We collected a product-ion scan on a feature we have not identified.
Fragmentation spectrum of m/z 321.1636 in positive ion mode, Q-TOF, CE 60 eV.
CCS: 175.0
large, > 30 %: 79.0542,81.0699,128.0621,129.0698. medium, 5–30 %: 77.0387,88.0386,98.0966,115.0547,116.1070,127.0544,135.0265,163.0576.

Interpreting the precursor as [M+H]+ gives M = 321.1636 - 1.0073, i.e. 320.1563 Da.
With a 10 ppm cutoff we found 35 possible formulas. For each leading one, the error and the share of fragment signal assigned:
C15H18F2N6 +0.7 ppm, 81%
C17H24N2O2S +1.5 ppm, 93%
C17H21FN2O3 +8.4 ppm, 86%
C13H20N8S +9.9 ppm, 88%
C17H24N2O2S was retained as the molecular formula: +1.5 ppm, RDBE 7, best fragment agreement.
The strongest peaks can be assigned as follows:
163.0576 C10H11S+, loss of C7H14N2O2
129.0698 C10H9+, loss of C7H16N2O2S
128.0621 C10H8+, loss of C7H17N2O2S
127.0544 C10H7+, loss of C7H18N2O2S
116.1070 C6H14NO+, loss of C11H11NOS
98.0966 C6H12N+, loss of C11H13NO2S
81.0699 C6H9+, loss of C11H16N2O2S
79.0542 C6H7+, loss of C11H18N2O2S
77.0387 C6H5+, loss of C11H20N2O2S; phenyl
What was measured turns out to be O=C(NCC1SCCc2ccccc21)N1CCCC(CO)C1, i.e. C17H24N2O2S.
